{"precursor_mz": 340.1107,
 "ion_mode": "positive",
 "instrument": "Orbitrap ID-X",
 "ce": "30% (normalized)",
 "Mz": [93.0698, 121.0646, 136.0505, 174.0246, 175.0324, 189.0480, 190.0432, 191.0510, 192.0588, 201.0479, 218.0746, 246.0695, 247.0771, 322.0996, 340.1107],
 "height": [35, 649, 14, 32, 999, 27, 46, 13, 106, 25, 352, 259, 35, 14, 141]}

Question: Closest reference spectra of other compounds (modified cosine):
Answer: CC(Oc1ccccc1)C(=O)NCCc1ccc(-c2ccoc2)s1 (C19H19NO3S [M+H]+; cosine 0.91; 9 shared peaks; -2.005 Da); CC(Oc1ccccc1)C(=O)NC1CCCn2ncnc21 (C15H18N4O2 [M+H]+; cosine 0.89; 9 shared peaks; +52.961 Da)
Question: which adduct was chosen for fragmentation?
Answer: [M+H]+
Question: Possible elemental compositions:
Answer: C18H17N3O2S (-2.1 ppm), C12H22ClF4NOS (-3.7 ppm), C12H22ClN3O4S (+4.3 ppm), C13H20F3N3S2 (-4.9 ppm); 39 CHNOPSFCl formulas within 5 ppm
Question: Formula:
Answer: C18H17N3O2S
Question: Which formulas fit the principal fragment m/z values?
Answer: 218.0746 C11H12N3S+, 175.0324 C9H7N2S+, 121.0646 C8H9O+
Question: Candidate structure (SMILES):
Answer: c1cccc(OC(C)C(=O)NCc2nccnc2-c2ccsc2)c1
